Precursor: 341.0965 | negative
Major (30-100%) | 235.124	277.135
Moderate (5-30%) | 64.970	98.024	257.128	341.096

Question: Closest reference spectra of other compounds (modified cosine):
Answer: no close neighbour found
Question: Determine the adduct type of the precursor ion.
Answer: [M-H]-
Question: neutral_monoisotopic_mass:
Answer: 342.1050
Question: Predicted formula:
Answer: C15H19FN2O4S
Question: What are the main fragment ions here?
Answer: 277.135 C15H18FN2O2-, 235.124 C13H16FN2O-, 98.024 C4H4NO2-, 64.970 HO2S-
Question: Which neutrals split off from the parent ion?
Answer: O2S (sulfur dioxide) to 277.135
Question: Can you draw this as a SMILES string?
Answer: CC(=O)NCC(=O)N1CCC(c2ccccc2F)S(=O)(=O)CC1
Question: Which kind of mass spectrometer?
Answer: Orbitrap ID-X
Question: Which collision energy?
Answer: 15% (normalized)
